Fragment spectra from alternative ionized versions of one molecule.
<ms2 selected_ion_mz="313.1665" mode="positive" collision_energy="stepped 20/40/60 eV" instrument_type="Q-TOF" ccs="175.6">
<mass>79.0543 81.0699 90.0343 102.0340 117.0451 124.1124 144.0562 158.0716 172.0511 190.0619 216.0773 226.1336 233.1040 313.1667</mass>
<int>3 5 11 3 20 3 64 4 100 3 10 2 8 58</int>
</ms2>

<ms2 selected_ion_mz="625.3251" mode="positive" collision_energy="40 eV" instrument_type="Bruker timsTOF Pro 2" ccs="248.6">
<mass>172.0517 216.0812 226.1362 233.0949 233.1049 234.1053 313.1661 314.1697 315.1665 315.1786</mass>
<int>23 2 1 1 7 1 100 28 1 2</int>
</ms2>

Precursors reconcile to 312.1592 from 313.1665 as [M+H]+; 312.1589 from 625.3251 as [2M+H]+.
Question: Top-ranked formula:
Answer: C17H20N4O2
Question: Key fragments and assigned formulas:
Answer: from the [M+H]+ precursor, 233.1040 C11H13N4O2+; 216.0773 C11H10N3O2+; 172.0511 C9H6N3O+; 144.0562 C8H6N3+; 90.0343 C6H4N+
Question: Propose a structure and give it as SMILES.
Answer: O=C(c1cccc(-c2ncn[nH]2)c1)N1CCOC2(CCCC2)C1
Question: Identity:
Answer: 9-[3-(1H-1,2,4-triazol-5-yl)benzoyl]-6-oxa-9-azaspiro[4.5]decane
